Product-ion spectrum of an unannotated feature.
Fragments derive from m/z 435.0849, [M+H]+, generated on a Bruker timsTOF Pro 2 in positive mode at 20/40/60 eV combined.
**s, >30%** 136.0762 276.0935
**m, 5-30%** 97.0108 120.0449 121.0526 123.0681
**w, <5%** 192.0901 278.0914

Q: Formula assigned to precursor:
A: C20H20FN2O4S2+
Q: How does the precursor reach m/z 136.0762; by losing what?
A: C12H10FNO3S2
Q: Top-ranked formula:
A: C20H19FN2O4S2
Q: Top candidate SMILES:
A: N(Cc1cccs1)C(=O)CN(c1ccccc1OC)S(=O)(=O)c1ccc(F)cc1
Q: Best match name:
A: 2-[N-(2-methoxyphenyl)-4-fluorobenzenesulfonamido]-N-[(thiophen-2-yl)methyl]acetamide
